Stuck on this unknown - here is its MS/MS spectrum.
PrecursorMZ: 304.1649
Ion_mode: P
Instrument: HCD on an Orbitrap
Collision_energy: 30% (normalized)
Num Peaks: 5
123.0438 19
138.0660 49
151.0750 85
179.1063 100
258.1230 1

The [M+H]+ assignment implies a neutral mass of 304.1649 - 1.0073 = 303.1576 Da.
Tolerance 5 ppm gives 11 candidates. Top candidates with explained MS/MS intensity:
C11H22ClN7O +0.6 ppm, 100%
C10H22N7O2P +1.2 ppm, 100%
C16H21N3O3 -2.2 ppm, 100%
C9H18FN9O2 +2.9 ppm, 100%
Candidate C16H21N3O3 preferred (-2.2 ppm, RDBE 8); candidates such as C11H22ClN7O achieve the same coverage only with more heteroatom kinds.
Given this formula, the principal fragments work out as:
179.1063 C11H15O2+, loss of C5H7N3O
151.0750 C9H11O2+, loss of C7H11N3O
138.0660 C6H8N3O+, loss of C10H14O2
Annotation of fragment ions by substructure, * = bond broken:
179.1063 *Cc1ccc(OCC)c(OCC)c1
138.0660 *CNc1nc(=O)cc(C)[nH]1
These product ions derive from CCOc1ccc(CNc2nc(=O)cc(C)[nH]2)cc1OCC, molecular formula C16H21N3O3.
